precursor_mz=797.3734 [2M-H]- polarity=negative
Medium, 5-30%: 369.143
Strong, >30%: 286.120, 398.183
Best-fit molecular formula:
C20H25N5O4
Structure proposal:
CCOc1cc(C(=O)NC2CCN(C(=O)c3ccc(C(N)=O)cc3)CC2C)n[nH]1
Which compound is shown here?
N-[1-(4-carbamoylbenzoyl)-3-methylpiperidin-4-yl]-5-ethoxy-1H-pyrazole-3-carboxamide
Which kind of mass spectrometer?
Bruker timsTOF Pro 2
Energy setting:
stepped 20/40/60 eV
Collision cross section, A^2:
285.2
